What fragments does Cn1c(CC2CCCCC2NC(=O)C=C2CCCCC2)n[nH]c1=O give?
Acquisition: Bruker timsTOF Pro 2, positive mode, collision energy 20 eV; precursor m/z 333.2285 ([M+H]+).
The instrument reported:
123.0808 100 C8H11O+
333.2289 78 C18H29N4O2+
211.1560 43 C10H19N4O+
194.1296 12 C10H16N3O+
95.0857 2 C7H11+
Ion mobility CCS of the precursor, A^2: 190.8
